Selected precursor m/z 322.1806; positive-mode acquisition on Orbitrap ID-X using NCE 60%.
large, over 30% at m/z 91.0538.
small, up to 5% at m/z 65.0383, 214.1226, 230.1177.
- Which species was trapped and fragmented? [M+H]+
- Monoisotopic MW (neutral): 321.1729
- Composition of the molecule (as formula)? C21H23NO2
- Label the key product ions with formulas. 91.0538 C7H7+
- Do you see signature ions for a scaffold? 91.0538 = benzyl/tropylium
- Determine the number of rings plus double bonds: 11
- SMILES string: COc1ccc2c(c1)C(=O)N(Cc1ccccc1)C1CCCCC21
